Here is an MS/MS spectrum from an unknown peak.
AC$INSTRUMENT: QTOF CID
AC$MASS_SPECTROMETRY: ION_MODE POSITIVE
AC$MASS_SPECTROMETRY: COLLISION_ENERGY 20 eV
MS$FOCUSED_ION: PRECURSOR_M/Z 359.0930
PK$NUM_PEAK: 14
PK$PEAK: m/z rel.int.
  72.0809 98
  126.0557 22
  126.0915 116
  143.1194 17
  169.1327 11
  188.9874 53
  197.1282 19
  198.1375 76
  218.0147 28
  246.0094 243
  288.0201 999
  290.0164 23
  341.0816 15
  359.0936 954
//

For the [M+H]+ case the neutral comes to 359.0930 - 1.0073 = 358.0857 Da.
Of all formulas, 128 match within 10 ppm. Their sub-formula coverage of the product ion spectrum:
C9H20Cl2N8OS -0.2 ppm, 99%
C11H17ClF2N4O5 +0.5 ppm, 99%
C10H18N2O12 -0.7 ppm, 99%
C16H20Cl2N2O3 +1.7 ppm, 99%
Equal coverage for C16H20Cl2N2O3 and C10H18N2O12 in the MS/MS; the formula we report is C16H20Cl2N2O3 (+1.7 ppm, RDBE 7).
Product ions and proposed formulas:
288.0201 C12H12Cl2NO3+, loss of pyrrolidine (C4H9N)
246.0094 C10H10Cl2NO2+, loss of C6H11NO
198.1375 C10H18N2O2+, loss of C6H3Cl2O
126.0915 C7H12NO+, loss of C9H9Cl2NO2
72.0809 C4H10N+, loss of C12H11Cl2NO3
Product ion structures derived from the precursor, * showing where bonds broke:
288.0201 *C(=O)CCNC(=O)C(C)Oc1ccc(Cl)cc1Cl
246.0094 *CNC(=O)C(C)Oc1ccc(Cl)cc1Cl
198.1375 *C(C)C(=O)NCCC(=O)N1CCCC1
126.0915 *CCC(=O)N1CCCC1
The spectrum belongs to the C16H20Cl2N2O3 compound CC(Oc1ccc(Cl)cc1Cl)C(=O)NCCC(=O)N1CCCC1.
